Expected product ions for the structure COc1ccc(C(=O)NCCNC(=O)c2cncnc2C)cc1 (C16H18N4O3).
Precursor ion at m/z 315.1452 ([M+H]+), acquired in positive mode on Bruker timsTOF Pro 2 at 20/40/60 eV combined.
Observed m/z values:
135.045:100[C8H7O2+] 77.039:20[C6H5+] 107.050:11[C7H7O+] 92.026:10[C4H2N3+]
Collision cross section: 179.1
